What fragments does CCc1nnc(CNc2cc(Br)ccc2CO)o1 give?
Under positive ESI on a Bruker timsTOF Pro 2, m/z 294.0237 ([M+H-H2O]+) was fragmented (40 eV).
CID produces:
#m/z	RelativeIntensity [%]
89.040	4
90.046	10
99.056	15
117.058	100
168.966	15
195.976	7
